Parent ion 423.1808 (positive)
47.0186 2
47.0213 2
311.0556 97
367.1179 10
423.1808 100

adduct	[M+H]+
candidate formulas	C25H26O6 (+1.4 ppm), C13H27ClN10O2S (+1.8 ppm), C15H27FN6O5S (-2.9 ppm), C19H22N10S (-3.4 ppm), C17H31Cl2F3N2O2 (+4.9 ppm); 89 CHNOPSFCl formulas within 5 ppm
formula	C25H26O6
precursor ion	C25H27O6+
fragments	367.1179 C21H19O6+, 311.0556 C17H11O6+
neutral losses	C4H8 (butene) to 367.1179
np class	Shikimates and Phenylpropanoids; Flavonoids
smiles	CC(C)=CCc1c(-c2ccc(O)cc2O)oc2c(CC=C(C)C)c(O)cc(O)c2c1=O
name	Mulberrin
instrument	Orbitrap ID-X
collision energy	NCE 20%
